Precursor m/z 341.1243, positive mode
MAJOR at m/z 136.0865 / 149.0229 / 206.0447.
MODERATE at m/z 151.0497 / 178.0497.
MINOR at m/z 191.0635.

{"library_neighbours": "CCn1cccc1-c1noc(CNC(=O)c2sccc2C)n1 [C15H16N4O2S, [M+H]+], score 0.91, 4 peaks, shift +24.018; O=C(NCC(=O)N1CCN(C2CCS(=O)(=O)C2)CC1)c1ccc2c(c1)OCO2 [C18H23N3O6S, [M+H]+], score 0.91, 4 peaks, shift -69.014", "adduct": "[M+H]+", "formula": "C17H16N4O4", "precursor_ion": "C17H17N4O4+", "smiles": "C1Oc2ccc(C(=O)NCc3nc(-c4cccn4CC)no3)cc2O1", "instrument": "Orbitrap ID-X", "collision_energy": "20% (normalized)"}
